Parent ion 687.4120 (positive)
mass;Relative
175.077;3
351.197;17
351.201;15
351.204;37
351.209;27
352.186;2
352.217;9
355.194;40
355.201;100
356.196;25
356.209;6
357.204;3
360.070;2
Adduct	[2M+Na]+
Neutral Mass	332.2100
Formula	C19H28N2O3
Groups	amide; tertiary amine; benzene ring; morpholine
Smiles	C1CC1(C(=O)NCCc1ccc(OC(C)C)cc1)N1CCOCC1
Instrument	Bruker timsTOF Pro 2
Collision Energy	40 eV
Ccs	264.9
